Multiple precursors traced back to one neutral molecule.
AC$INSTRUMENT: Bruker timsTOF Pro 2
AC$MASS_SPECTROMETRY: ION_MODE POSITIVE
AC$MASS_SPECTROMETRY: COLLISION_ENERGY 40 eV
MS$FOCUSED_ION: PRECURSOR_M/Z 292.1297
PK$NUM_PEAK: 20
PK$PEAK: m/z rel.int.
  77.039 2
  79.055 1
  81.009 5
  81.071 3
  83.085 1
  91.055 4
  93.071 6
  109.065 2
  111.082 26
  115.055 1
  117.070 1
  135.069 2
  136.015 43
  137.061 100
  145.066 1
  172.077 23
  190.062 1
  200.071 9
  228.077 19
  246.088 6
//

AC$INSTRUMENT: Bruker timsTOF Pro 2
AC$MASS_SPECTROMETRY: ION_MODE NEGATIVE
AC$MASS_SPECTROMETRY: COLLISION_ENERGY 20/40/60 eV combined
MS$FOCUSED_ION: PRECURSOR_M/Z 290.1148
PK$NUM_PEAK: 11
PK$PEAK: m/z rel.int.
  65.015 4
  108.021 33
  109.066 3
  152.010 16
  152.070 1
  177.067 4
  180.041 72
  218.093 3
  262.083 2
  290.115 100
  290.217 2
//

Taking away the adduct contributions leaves 291.1224 from 292.1297 as [M+H]+; 291.1221 from 290.1148 as [M-H]-.
What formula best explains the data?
C14H17N3O4
Assigned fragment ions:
from the [M-H]- precursor, 180.041 C7H6N3O3-, 152.010 C5H2N3O3-, 109.066 C7H9O-, 108.021 C4H2N3O-, 65.015 C3HN2-
Q: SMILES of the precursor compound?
c1(CC)oc(C(=O)Nc2cc(C(=O)OCC)n[nH]2)cc1C
What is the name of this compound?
ethyl 5-(5-ethyl-4-methylfuran-2-amido)-1H-pyrazole-3-carboxylate
